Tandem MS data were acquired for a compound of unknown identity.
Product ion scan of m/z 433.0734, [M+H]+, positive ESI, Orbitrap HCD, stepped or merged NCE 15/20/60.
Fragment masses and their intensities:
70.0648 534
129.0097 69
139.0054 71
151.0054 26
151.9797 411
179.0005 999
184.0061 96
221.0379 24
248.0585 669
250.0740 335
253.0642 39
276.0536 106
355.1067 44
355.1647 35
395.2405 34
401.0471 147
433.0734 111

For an [M+H]+ ion, the uncharged species has mass 433.0734 - 1.0073 = 432.0661 Da.
Accurate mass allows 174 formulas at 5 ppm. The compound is C19H17ClN4O4S (+0.5 ppm, 13 rings plus double bonds).
Peak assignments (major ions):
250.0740 C12H13ClN3O+, loss of C7H5NO3S
248.0585 C12H11ClN3O+, loss of C7H7NO3S
179.0005 C8H4ClN2O+, loss of C11H14N2O3S
151.9797 C6H2NO2S+, loss of C13H16ClN3O2
70.0648 C4H8N+, loss of C15H10ClN3O4S; pyrrolinium (proline/pyrrolidine immonium)
It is METHYL 3-({2-[3-(3-CHLOROPHENYL)-1,2,4-OXADIAZOL-5-YL]PYRROLIDINE-1-CARBONYL}AMINO)THIOPHENE-2-CARBOXYLATE, C19H17ClN4O4S; SMILES string COC(=O)c1sccc1NC(=O)N1CCCC1c1nc(-c2cccc(Cl)c2)no1.
